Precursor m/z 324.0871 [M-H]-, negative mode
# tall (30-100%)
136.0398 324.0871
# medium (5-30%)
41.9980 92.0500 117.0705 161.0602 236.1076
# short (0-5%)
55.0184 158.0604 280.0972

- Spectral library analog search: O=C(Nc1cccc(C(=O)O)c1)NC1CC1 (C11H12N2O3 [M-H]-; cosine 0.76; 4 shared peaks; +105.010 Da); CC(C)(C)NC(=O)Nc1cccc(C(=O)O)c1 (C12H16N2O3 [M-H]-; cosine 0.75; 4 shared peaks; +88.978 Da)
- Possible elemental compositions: C18H15NO5 (-2.0 ppm), C10H20Cl2F3N3O (+2.5 ppm), C12H24NO3PS2 (+2.6 ppm), C9H20ClF3N3O2P (+3.1 ppm); 32 CHNOPSFCl formulas within 5 ppm
- Formula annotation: C18H15NO5
- Unsaturation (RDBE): 12
- List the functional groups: carboxylic acid, lactone, amide, benzene ring
- Canonical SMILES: O=C(O)c1ccccc1NC(=O)C1(C)Cc2ccccc2C(=O)O1
- Which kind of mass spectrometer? Orbitrap ID-X
- Energy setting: stepped or merged NCE 20/45/60
